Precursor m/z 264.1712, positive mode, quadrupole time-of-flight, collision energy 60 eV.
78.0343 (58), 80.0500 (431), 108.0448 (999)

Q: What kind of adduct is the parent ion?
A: [M+H]+
Q: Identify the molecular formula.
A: C14H21N3O2
Q: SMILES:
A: Cn1cccc1C(=O)N1CCN(C2CCOC2)CC1
Q: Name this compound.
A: 1-(1-methyl-1H-pyrrole-2-carbonyl)-4-(oxolan-3-yl)piperazine
